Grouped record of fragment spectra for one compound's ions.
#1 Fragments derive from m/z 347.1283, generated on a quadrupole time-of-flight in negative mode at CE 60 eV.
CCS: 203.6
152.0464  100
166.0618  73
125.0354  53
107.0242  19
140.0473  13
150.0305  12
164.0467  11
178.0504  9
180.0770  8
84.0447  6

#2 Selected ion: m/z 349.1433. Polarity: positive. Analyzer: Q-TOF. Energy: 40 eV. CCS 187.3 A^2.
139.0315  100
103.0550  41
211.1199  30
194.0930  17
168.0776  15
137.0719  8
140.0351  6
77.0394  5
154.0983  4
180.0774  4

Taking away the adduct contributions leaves 348.1356 from 347.1283 as [M-H]-, 348.1360 from 349.1433 as [M+H]+.
Determine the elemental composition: C17H21ClN4O2. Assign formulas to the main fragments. from the [M-H]- precursor, 166.0618 C7H8N3O2-; 152.0464 C6H6N3O2-; 140.0473 C5H6N3O2-; 125.0354 C5H5N2O2-; 107.0242 C5H3N2O-. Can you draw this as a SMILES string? CC(c1ccccc1Cl)N1CCN(c2cc(=O)n(C)c(=O)[nH]2)CC1.
